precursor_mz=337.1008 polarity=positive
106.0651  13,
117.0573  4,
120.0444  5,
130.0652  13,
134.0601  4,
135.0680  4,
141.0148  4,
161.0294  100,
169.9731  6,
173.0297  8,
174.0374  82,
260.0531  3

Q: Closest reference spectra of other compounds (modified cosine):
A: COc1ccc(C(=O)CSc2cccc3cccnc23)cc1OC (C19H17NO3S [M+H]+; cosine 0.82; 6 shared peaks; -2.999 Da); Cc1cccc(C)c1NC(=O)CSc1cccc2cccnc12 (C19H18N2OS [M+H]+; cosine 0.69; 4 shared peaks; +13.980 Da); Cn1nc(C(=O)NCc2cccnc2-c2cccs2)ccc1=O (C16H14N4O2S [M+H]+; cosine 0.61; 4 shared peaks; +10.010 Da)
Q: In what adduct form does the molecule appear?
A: [M+H]+
Q: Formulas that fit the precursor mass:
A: C19H13F5 (-0.6 ppm), C19H16N2O2S (+0.8 ppm), C14H19F2O5P (-0.9 ppm), C12H16N8S2 (-1.2 ppm), C9H22FN2O6PS (+4.5 ppm); 46 CHNOPSFCl formulas within 5 ppm
Q: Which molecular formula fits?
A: C19H16N2O2S
Q: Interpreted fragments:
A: 174.0374 C10H8NS+; 173.0297 C10H7NS+; 161.0294 C9H7NS+; 134.0601 C8H8NO+; 130.0652 C9H8N+; 120.0444 C7H6NO+; 117.0573 C8H7N+; 106.0651 C7H8N+
Q: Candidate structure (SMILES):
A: c12ncccc1cccc2SCC(=O)c1ccc(NC(C)=O)cc1
Q: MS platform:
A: Orbitrap ID-X
Q: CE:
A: 60% (normalized)
